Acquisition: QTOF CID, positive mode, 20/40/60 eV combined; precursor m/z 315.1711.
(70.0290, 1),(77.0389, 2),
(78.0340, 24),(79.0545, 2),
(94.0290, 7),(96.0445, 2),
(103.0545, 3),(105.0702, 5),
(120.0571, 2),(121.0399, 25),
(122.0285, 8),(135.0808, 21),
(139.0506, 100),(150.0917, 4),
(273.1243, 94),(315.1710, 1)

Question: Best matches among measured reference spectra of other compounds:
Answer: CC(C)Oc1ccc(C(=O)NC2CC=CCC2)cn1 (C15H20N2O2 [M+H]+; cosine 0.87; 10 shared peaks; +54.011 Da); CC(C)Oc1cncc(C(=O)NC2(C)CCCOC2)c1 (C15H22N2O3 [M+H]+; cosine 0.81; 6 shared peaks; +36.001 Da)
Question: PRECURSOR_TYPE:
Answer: [M+H]+
Question: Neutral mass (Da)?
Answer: 314.1630
Question: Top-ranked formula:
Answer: C18H22N2O3
Question: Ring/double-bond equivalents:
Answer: 9
Question: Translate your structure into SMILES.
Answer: COc1ccc(C(C)NC(=O)c2ccc(OC(C)C)nc2)cc1
Question: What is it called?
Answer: N-[1-(4-methoxyphenyl)ethyl]-6-(propan-2-yloxy)pyridine-3-carboxamide
